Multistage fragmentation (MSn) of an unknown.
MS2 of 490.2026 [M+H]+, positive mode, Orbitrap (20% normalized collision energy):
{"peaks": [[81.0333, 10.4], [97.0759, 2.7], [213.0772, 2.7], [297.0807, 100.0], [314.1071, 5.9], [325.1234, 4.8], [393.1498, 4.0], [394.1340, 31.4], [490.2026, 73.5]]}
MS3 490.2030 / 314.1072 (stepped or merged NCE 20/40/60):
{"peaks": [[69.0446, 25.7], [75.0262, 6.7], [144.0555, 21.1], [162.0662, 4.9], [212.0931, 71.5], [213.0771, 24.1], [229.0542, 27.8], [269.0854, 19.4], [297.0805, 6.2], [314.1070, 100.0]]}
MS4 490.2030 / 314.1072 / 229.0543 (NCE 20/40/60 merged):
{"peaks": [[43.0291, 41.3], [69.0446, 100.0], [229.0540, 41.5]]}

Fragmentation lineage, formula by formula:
C25H28N7O2S+, minus C10H12N2O gives C15H16N5OS+, minus C4H7NO gives C11H9N4S+
formula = C25H27N7O2S
smiles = CCC(Sc1nc2ccccc2c2nc(CCn3nc(C)cc3C)nn12)C(=O)NCc1ccco1
